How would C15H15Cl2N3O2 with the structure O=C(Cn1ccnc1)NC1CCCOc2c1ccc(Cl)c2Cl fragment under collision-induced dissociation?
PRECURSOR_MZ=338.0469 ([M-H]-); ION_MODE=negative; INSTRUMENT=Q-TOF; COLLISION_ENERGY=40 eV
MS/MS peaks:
m/z	160.957	212.988	227.962	187.967	124.051	188.951	255.995	151.990	201.982	177.012
height	100	36	16	9	9	7	4	3	3	2
assignment	C6H3Cl2O-	C10H7Cl2O-	C9H4Cl2NO2-	C7H4Cl2NO-	C5H6N3O-	-	C11H8Cl2NO2-	C7H3ClNO-	-	C10H6ClO-
